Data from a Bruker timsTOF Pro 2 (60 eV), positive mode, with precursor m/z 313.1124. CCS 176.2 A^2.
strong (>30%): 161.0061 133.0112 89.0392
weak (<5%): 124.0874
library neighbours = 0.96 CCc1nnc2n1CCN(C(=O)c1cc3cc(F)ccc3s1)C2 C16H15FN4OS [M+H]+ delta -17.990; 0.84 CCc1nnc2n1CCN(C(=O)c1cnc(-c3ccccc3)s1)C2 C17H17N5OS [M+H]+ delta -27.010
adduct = [M+H]+
candidate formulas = C16H16N4OS (+2.1 ppm), C13H22F2O2S2 (+7.0 ppm), C13H20N4OS2 (-8.7 ppm), C20H18ClF (-9.6 ppm); 51 CHNOPSFCl formulas within 10 ppm
formula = C16H16N4OS
fragments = 161.0061 C9H5OS+; 133.0112 C8H5S+
smiles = CCc1nnc2n1CCN(C(=O)c1cc3ccccc3s1)C2
